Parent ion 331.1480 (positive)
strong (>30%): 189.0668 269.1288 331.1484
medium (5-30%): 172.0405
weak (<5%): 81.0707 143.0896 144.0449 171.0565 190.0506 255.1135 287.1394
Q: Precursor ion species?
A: [M+H]+
Q: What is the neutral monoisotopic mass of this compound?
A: 330.1402
Q: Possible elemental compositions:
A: C18H22N2O2S (+1.6 ppm), C13H22F4N2OS (+5.5 ppm), C10H21ClF2N6O2 (+7.5 ppm); 57 CHNOPSFCl formulas within 10 ppm
Q: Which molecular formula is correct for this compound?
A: C18H22N2O2S
Q: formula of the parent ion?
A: C18H23N2O2S+
Q: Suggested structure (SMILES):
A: CCSC1CCCC(NC(=O)c2cc3ccccc3c(=O)[nH]2)C1
Q: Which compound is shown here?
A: N-[3-(ethylsulfanyl)cyclohexyl]-1-oxo-1,2-dihydroisoquinoline-3-carboxamide
Q: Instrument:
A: Bruker timsTOF Pro 2
Q: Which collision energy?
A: 20 eV
Q: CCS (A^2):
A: 185.4
